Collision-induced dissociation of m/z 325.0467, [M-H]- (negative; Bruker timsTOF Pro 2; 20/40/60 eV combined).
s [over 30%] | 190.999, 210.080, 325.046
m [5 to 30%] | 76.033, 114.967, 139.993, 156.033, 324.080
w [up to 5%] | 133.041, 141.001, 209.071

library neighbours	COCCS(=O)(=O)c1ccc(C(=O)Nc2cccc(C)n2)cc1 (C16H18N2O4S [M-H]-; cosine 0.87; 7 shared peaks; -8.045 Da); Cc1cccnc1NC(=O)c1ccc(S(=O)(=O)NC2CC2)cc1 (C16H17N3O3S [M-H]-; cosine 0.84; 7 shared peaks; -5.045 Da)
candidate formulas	C14H12F2N2O3S (+0.9 ppm), C9H8ClFN10O (-4.7 ppm), C10H19N2O4PS2 (+4.9 ppm); 102 CHNOPSFCl formulas within 10 ppm
formula	C14H12F2N2O3S
precursor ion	C14H11F2N2O3S-
fragments	210.080 C13H10N2O-; 190.999 C7H5F2O2S-; 114.967 CHF2O2S-
name	4-difluoromethanesulfonyl-N-(6-methylpyridin-2-yl)benzamide
smiles	Cc1cccc(NC(=O)c2ccc(S(=O)(=O)C(F)F)cc2)n1
